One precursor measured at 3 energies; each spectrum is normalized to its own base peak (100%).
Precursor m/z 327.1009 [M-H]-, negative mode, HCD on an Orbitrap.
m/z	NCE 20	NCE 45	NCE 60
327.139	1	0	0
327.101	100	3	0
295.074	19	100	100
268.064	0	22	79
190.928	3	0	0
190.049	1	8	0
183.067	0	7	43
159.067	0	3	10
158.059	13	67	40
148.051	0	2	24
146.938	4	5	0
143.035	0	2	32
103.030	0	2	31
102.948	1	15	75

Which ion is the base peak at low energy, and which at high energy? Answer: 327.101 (C17H16ClN4O-) and 295.074 (C16H12ClN4-), respectively.
{"fragments": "295.074 C16H12ClN4-, 268.064 C15H11ClN3-, 183.067 C10H7N4-, 159.067 C8H7N4-, 158.059 C8H6N4-, 143.035 C7H3N4-", "formula": "C17H17ClN4O", "smiles": "COC(C)(CNc1ncnc2cnccc12)c1cccc(Cl)c1"}
